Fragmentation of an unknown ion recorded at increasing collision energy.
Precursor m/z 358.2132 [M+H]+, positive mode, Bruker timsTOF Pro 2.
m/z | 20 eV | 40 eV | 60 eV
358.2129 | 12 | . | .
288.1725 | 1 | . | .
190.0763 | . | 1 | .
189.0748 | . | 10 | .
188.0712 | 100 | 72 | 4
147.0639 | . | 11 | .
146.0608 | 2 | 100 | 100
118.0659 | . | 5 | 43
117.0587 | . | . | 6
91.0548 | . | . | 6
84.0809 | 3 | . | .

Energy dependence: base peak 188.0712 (C11H10NO2+) at low CE -> 146.0608 (C9H8NO+) at high CE.
fragments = 188.0712 C11H10NO2+; 146.0608 C9H8NO+; 118.0659 C8H8N+
formula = C20H27N3O3
name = N-[1-(1-acetyl-2,3-dihydro-1H-indole-5-carbonyl)piperidin-3-yl]-2-methylpropanamide
smiles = CC(=O)N1CCc2cc(C(=O)N3CCCC(NC(=O)C(C)C)C3)ccc21
